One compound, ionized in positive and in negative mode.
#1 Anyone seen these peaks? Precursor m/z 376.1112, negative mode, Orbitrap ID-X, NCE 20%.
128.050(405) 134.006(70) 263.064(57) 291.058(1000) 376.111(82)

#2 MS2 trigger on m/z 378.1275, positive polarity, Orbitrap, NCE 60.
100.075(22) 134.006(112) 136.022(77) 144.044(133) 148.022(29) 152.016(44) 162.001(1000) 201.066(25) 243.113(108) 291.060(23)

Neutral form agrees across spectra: 377.1185 from 376.1112 as [M-H]-, 377.1202 from 378.1275 as [M+H]+.
What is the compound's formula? C21H19N3O2S. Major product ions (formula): from the [M-H]- precursor, 291.058 C17H11N2OS-, 263.064 C16H11N2S-, 134.006 C7H4NS-. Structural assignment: CC(C)NC(=O)Cn1cc(C(=O)c2cc3cccnc3s2)c2ccccc21.
